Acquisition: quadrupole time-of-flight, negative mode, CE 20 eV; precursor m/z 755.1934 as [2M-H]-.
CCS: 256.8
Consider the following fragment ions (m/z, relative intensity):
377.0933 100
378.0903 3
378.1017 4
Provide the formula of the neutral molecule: C16H18N4O5S. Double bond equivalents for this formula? 10.
